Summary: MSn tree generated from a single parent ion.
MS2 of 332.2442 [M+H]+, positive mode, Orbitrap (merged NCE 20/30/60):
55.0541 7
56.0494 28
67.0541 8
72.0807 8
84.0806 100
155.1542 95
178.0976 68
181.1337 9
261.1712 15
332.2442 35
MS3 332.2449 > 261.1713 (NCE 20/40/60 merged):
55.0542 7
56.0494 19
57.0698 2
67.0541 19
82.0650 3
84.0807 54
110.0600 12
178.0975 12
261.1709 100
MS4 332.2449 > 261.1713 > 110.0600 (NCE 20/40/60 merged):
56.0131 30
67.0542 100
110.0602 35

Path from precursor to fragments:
C18H30N5O+ -(C4H9N)-> C14H21N4O+ -(C8H13N3)-> C6H8NO+
What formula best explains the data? C18H29N5O. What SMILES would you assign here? CC(C)(C)c1ncc(NC(=O)N2CCCC(N3CCCC3)C2)cn1.
